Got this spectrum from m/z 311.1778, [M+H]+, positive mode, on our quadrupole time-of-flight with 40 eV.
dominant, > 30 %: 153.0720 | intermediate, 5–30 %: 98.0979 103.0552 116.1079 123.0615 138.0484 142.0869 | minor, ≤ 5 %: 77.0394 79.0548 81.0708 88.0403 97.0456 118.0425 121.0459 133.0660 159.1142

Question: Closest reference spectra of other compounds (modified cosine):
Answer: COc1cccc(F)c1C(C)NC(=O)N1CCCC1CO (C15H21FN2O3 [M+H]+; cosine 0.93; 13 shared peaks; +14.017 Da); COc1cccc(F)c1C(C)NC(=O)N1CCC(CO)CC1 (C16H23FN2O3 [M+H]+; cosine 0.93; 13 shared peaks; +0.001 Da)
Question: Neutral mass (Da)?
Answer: 310.1693
Question: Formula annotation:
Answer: C16H23FN2O3
Question: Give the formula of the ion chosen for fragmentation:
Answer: C16H24FN2O3+
Question: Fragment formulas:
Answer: 153.0720 C9H10FO+; 142.0869 C7H12NO2+; 138.0484 C8H7FO+; 123.0615 C8H8F+; 116.1079 C6H14NO+; 98.0979 C6H12N+
Question: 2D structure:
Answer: COc1cccc(F)c1C(C)NC(=O)N1CCCC(CO)C1
